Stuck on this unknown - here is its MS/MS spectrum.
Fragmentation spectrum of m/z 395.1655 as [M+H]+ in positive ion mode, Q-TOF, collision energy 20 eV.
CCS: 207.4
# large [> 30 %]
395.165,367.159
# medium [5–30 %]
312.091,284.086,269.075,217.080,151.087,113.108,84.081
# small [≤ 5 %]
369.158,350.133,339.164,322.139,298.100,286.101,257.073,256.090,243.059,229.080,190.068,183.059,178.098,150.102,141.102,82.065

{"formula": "C20H22N6OS", "smiles": "C1CCc2cc(-c3csc(NC(=O)c4cn(C5CCNCC5)nn4)n3)ccc21"}
